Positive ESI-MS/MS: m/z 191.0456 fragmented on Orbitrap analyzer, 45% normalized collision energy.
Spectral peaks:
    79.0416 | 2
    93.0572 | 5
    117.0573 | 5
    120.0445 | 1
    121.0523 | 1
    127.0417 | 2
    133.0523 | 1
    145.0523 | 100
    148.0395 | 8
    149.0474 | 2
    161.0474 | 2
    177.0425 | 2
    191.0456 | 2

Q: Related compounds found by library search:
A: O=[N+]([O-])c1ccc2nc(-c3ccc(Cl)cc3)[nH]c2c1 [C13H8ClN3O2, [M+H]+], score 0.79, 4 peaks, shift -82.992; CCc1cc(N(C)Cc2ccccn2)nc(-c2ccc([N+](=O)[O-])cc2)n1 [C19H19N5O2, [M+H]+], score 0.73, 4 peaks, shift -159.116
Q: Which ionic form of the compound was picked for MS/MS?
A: [M+H]+
Q: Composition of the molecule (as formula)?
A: C9H6N2O3
Q: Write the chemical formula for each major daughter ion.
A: 145.0523 C9H7NO+; 117.0573 C8H7N+
Q: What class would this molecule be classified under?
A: Nitroquinolines and derivatives
Q: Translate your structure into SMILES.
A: O=[N+]([O-])c1ccc(O)c2ncccc12
Q: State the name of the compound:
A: Nitroxoline
